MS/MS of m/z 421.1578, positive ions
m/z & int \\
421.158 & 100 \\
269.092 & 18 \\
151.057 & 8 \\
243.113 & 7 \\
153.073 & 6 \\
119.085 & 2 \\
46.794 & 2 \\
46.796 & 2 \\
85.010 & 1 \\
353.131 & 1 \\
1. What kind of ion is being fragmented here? [M+H]+
2. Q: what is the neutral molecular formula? C24H24N2O3S
3. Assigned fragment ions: 269.092 C15H13N2O3+; 243.113 C14H15N2O2+; 153.073 C9H13S+; 151.057 C9H11S+
4. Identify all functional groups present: amide, benzene ring, furan, thiophene
5. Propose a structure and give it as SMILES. c12cc(NC(=O)C3(c4cccs4)CCCC3)ccc1CCN(C(=O)c1ccco1)C2
6. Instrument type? Orbitrap ID-X
7. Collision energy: NCE 20
